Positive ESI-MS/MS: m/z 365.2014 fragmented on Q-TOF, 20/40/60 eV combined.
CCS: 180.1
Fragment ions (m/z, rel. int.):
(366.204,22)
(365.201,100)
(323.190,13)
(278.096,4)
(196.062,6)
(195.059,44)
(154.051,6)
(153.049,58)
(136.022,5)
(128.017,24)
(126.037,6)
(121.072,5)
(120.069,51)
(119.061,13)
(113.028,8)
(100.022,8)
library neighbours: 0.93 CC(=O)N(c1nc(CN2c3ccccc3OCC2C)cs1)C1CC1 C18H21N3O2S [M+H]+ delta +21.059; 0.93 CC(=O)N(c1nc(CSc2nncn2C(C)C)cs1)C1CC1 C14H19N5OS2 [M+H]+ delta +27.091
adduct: [M+H]+
candidate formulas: C16H22F2N8 (+1.6 ppm), C18H28N4O2S (+2.3 ppm), C17H30ClF5 (-4.1 ppm), C14H28N4O7 (-4.6 ppm), C15H30Cl2N6 (+8.9 ppm); 46 CHNOPSFCl formulas within 10 ppm
formula: C18H28N4O2S
fragments: 323.190 C16H27N4OS+, 278.096 C13H16N3O2S+, 195.059 C9H11N2OS+, 153.049 C7H9N2S+, 136.022 C7H6NS+, 120.069 C7H8N2+, 100.022 C4H6NS+
neutral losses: C2H2O (ketene) to 323.190
name: N-[4-({[(2S,3R)-2-tert-butyl-6-oxopiperidin-3-yl]amino}methyl)-1,3-thiazol-2-yl]-N-cyclopropylacetamide
smiles: CC(=O)N(c1nc(CNC2CCC(=O)NC2C(C)(C)C)cs1)C1CC1
